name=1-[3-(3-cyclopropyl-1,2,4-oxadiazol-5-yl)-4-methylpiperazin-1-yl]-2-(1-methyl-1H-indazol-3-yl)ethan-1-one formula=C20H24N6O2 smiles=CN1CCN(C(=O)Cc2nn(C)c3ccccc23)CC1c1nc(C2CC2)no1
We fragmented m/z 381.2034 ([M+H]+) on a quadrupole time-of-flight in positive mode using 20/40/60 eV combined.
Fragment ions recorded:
BEGIN PEAKS
	Mz=70.0649 relInt=2
	Mz=83.0601 relInt=5
	Mz=84.0677 relInt=5
	Mz=97.0763 relInt=4
	Mz=98.0840 relInt=45
	Mz=99.0915 relInt=26
	Mz=118.0652 relInt=2
	Mz=145.0765 relInt=37
	Mz=173.0715 relInt=11
	Mz=271.1562 relInt=100
	Mz=381.2045 relInt=3
END PEAKS
